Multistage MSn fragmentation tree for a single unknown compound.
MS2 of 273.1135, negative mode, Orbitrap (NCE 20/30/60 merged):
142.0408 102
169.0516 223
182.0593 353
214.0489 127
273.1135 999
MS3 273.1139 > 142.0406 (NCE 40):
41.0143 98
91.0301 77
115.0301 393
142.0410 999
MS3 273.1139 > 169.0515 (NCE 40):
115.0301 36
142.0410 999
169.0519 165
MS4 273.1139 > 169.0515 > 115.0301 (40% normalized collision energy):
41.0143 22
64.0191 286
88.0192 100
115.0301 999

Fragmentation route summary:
C17H13N4- -(C9H9N)-> C8H4N3-
C17H13N4- -(C8H8)-> C9H5N4- -(C2H2N2)-> C7H3N2-
Question: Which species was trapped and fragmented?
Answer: [M-H]-
Question: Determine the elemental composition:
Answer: C17H14N4
Question: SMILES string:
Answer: N#Cc1ccc2ncnc(NCCc3ccccc3)c2c1
Question: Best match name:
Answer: Senexin A
